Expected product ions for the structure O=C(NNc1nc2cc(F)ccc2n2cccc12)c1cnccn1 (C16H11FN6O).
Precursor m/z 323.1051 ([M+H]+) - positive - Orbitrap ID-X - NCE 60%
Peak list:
intense (over 30%): 173.0512,201.0699,200.0620
moderate (5 to 30%): 97.0395,81.0446
faint (up to 5%): 79.0289,52.0181,199.0542,305.0955,226.0653
